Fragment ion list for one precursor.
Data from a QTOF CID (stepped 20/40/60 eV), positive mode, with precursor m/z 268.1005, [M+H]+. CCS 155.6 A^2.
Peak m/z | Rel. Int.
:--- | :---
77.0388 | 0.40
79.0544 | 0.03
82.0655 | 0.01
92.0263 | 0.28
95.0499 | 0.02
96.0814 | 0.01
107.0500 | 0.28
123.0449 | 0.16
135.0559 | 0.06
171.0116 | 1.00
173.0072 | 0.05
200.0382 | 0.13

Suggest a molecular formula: C13H17NO3S
2D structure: COc1ccc(S(=O)(=O)N2CC=C(C)CC2)cc1
